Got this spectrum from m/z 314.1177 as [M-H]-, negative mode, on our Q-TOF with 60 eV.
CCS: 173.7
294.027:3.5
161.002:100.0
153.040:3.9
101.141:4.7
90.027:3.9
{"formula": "C13H21N3O4S", "rdbe": "5", "smiles": "Cc1onc(N)c1S(=O)(=O)NCC1CCOC2(CCC2)C1"}
